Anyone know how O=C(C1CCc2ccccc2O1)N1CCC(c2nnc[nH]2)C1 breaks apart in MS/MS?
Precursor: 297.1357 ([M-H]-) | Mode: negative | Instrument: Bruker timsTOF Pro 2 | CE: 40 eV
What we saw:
297.135=2 [C16H17N4O2-]
191.094=26 [C9H11N4O-]
137.084=100 [C6H9N4-]
135.068=6 [C6H7N4-]
108.057=25 [C5H6N3-]
94.042=21 [C4H4N3-]
